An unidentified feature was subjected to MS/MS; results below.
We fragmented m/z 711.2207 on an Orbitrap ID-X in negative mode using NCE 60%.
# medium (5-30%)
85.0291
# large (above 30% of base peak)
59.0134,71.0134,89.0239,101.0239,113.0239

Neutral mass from [M+HCOO]-: 711.2207 - 44.9982 = 666.2225 Da.
How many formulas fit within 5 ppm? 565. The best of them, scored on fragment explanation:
C34H35FN2O11 0.0 ppm, 100%
C30H31F5N6O6 0.0 ppm, 100%
C38H30N6O6 -0.3 ppm, 100%
C25H46O16S2 -0.3 ppm, 100%
C24H42O21 +1.0 ppm, 100%
Tied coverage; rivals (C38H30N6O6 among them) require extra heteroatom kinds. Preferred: C24H42O21, +1.0 ppm, RDBE 4.
Fragment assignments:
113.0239 C5H5O3-, loss of C20H38O20; hexuronic-acid or hexose ring fragment
101.0239 C4H5O3-, loss of C21H38O20
89.0239 C3H5O3-, loss of C22H38O20
71.0134 C3H3O2-, loss of C22H40O21
59.0134 C2H3O2-, loss of C23H40O21; acetate or sugar cross-ring ion
From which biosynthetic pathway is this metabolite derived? Carbohydrates; Saccharides; Polysaccharides
Family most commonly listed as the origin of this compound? Asteraceae
Everything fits Nystose, C24H42O21, SMILES OCC1OC(OC2(COC3(COC4(CO)OC(CO)C(O)C4O)OC(CO)C(O)C3O)OC(CO)C(O)C2O)C(O)C(O)C1O.
